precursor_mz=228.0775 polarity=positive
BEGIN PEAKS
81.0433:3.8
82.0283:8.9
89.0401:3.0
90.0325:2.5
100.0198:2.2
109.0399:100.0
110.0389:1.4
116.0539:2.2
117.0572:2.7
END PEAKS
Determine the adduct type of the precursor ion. [M+H-CH3OH]+. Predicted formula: C13H13N3O3. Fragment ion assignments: 109.0399 C5H5N2O+, 81.0433 C4H5N2+. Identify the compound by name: methyl 3-(1-methyl-1H-pyrazole-4-amido)benzoate. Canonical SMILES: COC(=O)c1cccc(NC(=O)c2cnn(C)c2)c1. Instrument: Bruker timsTOF Pro 2. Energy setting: 60 eV. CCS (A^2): 150.2.
